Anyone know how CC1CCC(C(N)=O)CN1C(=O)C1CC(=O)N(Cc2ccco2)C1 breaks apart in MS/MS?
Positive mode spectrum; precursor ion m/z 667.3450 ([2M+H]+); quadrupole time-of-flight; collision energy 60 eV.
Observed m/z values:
ProductMz:
81.035, 109.065, 126.092, 143.119, 192.102, 220.096, 225.125, 237.124, 249.124, 266.151, 305.149
Height:
62, 6, 5, 9, 2, 3, 15, 100, 3, 41, 3
ann:
C5H5O+, C7H9O+, C7H12NO+, C7H15N2O+, C11H14NO2+, C12H14NO3+, C11H17N2O3+, C12H17N2O3+, C13H17N2O3+, C13H20N3O3+, C16H21N2O4+
Collision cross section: 249.5
